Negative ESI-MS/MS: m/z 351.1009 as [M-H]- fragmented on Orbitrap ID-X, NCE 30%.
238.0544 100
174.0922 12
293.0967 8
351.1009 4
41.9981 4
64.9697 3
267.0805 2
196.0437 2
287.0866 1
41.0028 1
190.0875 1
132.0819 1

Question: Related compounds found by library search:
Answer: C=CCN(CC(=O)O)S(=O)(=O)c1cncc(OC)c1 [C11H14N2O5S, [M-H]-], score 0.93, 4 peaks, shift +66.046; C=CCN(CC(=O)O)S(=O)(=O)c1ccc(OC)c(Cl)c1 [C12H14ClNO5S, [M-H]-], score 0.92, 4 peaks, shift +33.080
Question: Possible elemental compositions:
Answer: C14H17ClF4N4 (+1.1 ppm), C19H25ClS2 (-1.3 ppm), C16H20N2O5S (-3.2 ppm), C11H19Cl2FN8 (-3.4 ppm), C12H22ClN4O4P (+4.1 ppm); 53 CHNOPSFCl formulas within 5 ppm
Question: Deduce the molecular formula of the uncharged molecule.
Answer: C16H20N2O5S
Question: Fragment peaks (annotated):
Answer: 293.0967 C14H17N2O3S-, 238.0544 C11H12NO3S-, 174.0922 C11H12NO-
Question: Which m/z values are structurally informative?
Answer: 41.9981 = cyanate
Question: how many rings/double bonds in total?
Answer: 8
Question: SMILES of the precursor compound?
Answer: C(C(=O)O)N(CC=C)S(=O)(=O)c1ccc2c(c1)CCCN2C(C)=O
